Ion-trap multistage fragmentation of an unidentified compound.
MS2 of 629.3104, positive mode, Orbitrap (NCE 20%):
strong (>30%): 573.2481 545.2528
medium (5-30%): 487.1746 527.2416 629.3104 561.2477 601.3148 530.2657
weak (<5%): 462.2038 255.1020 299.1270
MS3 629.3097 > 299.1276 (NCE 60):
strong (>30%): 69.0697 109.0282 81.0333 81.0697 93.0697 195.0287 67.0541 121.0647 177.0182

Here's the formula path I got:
C38H45O8+ -(C20H26O4)-> C18H19O4+
adduct	[M+H]+
formula	C38H44O8
name	Gambogellic Acid
smiles	O=C1C2C=C3C(=O)c4c(O)c5c(c(CC=C(C)C)c4OC34C(C2)C(C)(C)OC14CC=C(C)C(=O)O)OC1(C)CCC(C(=C)C)C5C1
reported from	Garcinia hanburyi
